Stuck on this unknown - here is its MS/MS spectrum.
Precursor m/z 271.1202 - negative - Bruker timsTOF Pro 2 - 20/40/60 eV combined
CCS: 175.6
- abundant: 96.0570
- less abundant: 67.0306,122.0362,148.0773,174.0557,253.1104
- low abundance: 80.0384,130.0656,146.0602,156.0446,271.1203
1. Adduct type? [M-H]-
2. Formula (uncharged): C14H16N4O2
3. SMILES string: O=C(NCc1cc[nH]n1)NC1c2ccccc2CC1O
